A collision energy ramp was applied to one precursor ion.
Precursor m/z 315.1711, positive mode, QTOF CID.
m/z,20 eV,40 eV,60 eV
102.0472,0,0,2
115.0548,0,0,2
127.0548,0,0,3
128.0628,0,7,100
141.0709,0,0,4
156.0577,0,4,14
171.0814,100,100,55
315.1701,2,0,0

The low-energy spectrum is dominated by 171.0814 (C12H11O+), the high-energy spectrum by 128.0628 (C10H8+).
1. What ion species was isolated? [M+H]+
2. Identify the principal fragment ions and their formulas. 171.0814 C12H11O+, 156.0577 C11H8O+, 128.0628 C10H8+
3. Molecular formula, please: C18H22N2O3
4. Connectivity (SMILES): COc1ccc2cc(CN3CC(OC)CC3C(N)=O)ccc2c1
5. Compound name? (2S,4S)-4-methoxy-1-[(6-methoxynaphthalen-2-yl)methyl]pyrrolidine-2-carboxamide
